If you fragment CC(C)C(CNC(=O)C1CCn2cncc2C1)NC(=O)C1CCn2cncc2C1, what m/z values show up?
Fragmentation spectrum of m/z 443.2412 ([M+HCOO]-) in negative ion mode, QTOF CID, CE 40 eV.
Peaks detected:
121.077 3
147.057 2
164.083 21
249.172 93
317.198 10
397.237 100
Ion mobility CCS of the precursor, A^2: 212.9
